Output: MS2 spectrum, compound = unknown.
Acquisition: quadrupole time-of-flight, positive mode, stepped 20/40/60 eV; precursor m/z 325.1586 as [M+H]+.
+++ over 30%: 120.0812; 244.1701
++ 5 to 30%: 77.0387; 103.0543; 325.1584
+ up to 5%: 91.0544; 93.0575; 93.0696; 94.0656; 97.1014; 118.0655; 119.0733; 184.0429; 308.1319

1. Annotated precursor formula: C16H25N2O3S+
2. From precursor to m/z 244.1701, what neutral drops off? H3NO2S
3. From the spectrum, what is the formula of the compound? C16H24N2O3S
4. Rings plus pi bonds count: 6
5. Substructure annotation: amide, sulfonamide, benzene ring
6. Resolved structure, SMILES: CCc1ccc(NC(=O)CC2CCCCC2)cc1S(N)(=O)=O
